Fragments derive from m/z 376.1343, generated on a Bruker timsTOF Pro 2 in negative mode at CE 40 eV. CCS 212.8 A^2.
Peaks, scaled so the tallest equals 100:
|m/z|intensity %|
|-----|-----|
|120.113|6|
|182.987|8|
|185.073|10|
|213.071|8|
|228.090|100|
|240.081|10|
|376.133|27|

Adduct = [M-H]-
Formula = C18H23N3O4S
Groups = amide; sulfonamide; pyridine; piperidine; furan
Smiles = CCc1cc(C)c(C(=O)Nc2ccc(S(=O)(=O)N3CCCCC3)cn2)o1
